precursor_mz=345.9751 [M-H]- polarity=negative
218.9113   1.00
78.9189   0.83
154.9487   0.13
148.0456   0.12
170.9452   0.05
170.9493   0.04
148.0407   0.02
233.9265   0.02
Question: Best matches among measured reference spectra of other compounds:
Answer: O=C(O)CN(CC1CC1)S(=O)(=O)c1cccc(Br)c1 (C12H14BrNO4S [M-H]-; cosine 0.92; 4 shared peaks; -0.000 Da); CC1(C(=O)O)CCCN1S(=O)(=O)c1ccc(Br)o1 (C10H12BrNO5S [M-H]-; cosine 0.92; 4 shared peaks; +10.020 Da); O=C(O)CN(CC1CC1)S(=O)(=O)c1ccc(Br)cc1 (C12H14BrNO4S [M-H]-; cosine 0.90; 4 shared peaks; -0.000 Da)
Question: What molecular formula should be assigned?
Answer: C12H14BrNO4S
Question: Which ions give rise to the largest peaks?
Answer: 218.9113 C6H4BrO2S-; 154.9487 C6H4Br-; 78.9189 Br-
Question: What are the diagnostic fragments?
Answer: 78.9189 = bromide
Question: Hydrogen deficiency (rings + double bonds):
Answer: 6
Question: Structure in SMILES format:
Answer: CC1CCN(S(=O)(=O)c2cc(Br)ccc2C(=O)O)C1
Question: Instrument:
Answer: Bruker timsTOF Pro 2
Question: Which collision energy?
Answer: 40 eV
Question: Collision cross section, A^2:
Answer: 163.8
